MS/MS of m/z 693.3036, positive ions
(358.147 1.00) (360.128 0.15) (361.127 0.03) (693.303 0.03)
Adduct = [2M+Na]+
Neutral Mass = 335.1569
Formula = C13H20F3N5O2
Instrument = Bruker timsTOF Pro 2
Collision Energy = stepped 20/40/60 eV
Ccs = 242.2
